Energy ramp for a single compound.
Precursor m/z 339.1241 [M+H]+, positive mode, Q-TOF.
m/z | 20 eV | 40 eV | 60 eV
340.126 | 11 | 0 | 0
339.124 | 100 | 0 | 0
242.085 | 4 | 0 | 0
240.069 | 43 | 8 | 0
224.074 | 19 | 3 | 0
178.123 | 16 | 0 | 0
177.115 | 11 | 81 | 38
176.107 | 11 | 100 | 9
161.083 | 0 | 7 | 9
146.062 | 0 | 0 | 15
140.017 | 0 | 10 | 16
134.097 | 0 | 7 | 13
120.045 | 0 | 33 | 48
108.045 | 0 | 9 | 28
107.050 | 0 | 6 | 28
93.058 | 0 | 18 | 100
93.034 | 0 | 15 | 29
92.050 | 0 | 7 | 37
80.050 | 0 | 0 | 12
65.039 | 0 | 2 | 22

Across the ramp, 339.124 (C13H19N6O3S+) is the base peak at the low end and 93.058 (C6H7N+) at the high end.
For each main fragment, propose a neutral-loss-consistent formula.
240.069 C11H14NO3S+; 224.074 C11H14NO2S+; 178.123 C11H16NO+; 176.107 C11H14NO+; 140.017 C6H6NOS+; 134.097 C9H12N+; 120.045 C7H6NO+; 93.058 C6H7N+
What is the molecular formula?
C13H18N6O3S
In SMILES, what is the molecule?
Cn1nnc(NS(=O)(=O)c2ccc(NC(=O)C(C)(C)C)cc2)n1
What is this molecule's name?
2,2-dimethyl-N-{4-[(2-methyl-2H-1,2,3,4-tetrazol-5-yl)sulfamoyl]phenyl}propanamide
